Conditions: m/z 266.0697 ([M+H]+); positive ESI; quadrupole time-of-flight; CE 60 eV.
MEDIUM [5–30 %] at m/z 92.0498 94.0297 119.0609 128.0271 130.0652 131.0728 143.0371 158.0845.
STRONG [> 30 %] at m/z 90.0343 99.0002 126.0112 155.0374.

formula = C12H12ClN3O2
smiles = Cc1ccnc(N2CC3C(=O)NC(=O)C3C2)c1Cl
